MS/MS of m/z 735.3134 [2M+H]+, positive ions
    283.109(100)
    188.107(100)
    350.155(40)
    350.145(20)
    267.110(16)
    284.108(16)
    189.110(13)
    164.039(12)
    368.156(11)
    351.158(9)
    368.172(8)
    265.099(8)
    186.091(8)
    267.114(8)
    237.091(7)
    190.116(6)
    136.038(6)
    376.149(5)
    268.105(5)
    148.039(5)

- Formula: C20H21N3O4
- What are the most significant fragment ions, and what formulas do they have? 283.109 C16H15N2O3+; 265.099 C16H13N2O2+; 188.107 C12H14NO+
- RDBE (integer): 12
- Write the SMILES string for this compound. Cc1ncc(C(=O)O)cc1C(=O)NCc1ccc(CN2CCCC2=O)cc1
- Instrument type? Bruker timsTOF Pro 2
- Collision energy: 60 eV
